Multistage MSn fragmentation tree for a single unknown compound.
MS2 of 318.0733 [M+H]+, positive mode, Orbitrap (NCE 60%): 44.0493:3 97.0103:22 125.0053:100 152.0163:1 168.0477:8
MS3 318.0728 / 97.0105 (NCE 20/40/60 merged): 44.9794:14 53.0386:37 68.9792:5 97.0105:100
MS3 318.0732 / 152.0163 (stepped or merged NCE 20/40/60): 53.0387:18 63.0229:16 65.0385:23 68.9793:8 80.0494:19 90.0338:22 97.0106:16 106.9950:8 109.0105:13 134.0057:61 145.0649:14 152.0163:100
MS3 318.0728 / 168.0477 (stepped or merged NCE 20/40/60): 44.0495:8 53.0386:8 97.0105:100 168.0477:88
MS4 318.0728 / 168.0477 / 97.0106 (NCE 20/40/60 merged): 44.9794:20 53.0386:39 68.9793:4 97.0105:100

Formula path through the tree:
C15H16N3OS2+, minus C10H11N3OS gives C5H5S+
C15H16N3OS2+, minus C8H10N2S gives C7H6NOS+
C15H16N3OS2+, minus C7H6N2S gives C8H10NOS+, minus C3H5NO gives C5H5S+
Which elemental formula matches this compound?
C15H15N3OS2
Deduced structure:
Cc1csc(C(=O)NCC(c2ccsc2)n2cccn2)c1
